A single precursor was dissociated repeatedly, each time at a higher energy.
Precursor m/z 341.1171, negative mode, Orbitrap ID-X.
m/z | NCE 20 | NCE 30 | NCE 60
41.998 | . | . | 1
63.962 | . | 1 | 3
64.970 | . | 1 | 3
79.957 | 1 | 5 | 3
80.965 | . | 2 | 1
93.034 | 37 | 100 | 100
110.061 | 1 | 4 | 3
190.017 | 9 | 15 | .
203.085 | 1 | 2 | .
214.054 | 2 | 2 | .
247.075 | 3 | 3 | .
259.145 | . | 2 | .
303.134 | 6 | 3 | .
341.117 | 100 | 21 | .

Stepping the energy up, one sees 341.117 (C15H21N2O5S-) lose its lead to 93.034 (C6H5O-).
Precursor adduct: [M-H]-
Fragment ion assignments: 190.017 C6H8NO4S-, 93.034 C6H5O-
Neutral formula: C15H22N2O5S
Structural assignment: CN(CCOc1ccccc1)S(=O)(=O)N1CCC(C(=O)O)CC1
